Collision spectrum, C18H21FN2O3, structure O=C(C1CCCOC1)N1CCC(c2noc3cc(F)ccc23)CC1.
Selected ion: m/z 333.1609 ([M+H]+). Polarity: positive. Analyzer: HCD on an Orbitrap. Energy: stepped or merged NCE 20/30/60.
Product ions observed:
333.1607   70.3 (C18H22FN2O3+);
221.1086   100.0 (C12H14FN2O+);
95.0728   15.8 (C6H9N+);
94.0650   13.5 (C6H8N+);
85.0647   22.4 (C5H9O+);
67.0541   23.2 (C5H7+);
57.0698   14.6 (C4H9+);
43.0179   9.3 (C2H3O+)
